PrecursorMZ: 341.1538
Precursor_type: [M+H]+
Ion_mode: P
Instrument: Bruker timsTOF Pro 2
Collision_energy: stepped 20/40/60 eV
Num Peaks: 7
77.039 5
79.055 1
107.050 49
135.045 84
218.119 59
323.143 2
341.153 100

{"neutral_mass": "340.1457", "formula": "C16H24N2O4S", "rdbe": "6", "groups": "carboxylic acid; tertiary amine; sulfonamide; benzene ring; piperidine", "smiles": "CCCS(=O)(=O)NC1CCN(Cc2ccc(C(=O)O)cc2)CC1"}
